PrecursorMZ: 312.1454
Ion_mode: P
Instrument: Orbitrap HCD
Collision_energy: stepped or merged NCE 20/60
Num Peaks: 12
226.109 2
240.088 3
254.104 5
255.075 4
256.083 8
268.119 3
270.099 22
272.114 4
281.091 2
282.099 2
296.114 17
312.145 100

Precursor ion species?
[M+H]+
Neutral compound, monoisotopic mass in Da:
311.1382
Formula, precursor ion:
C16H18N5O2+
What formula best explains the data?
C16H17N5O2
Hydrogen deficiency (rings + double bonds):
11
Functional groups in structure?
methoxy; aniline nitrogen; benzene ring; imidazole; pyrimidine
Structure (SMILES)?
c1c(Nc2ncnc3c2ncn3C2CC2)cc(OC)cc1OC
